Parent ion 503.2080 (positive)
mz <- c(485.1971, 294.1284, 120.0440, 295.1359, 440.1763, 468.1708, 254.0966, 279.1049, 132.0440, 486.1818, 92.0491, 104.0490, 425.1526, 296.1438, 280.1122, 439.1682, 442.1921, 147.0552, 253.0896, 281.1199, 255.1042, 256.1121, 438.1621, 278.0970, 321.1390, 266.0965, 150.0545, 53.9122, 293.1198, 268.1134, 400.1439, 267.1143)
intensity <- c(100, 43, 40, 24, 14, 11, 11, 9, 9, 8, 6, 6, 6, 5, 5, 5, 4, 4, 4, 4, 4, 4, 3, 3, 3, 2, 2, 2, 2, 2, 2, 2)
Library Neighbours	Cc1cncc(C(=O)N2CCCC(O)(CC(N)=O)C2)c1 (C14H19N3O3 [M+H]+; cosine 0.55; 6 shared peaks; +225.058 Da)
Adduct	[M+H]+
Formula	C31H26N4O3
Fragments	485.1971 C31H25N4O2+, 295.1359 C22H17N+, 294.1284 C22H16N+
Smiles	c1(-n2cnc3ccccc3c2=O)cccc(-c2ccc(C(N)=O)c3[nH]c4cc(C(C)(C)O)ccc4c23)c1C
Instrument	Orbitrap ID-X
Collision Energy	merged NCE 15/20/60
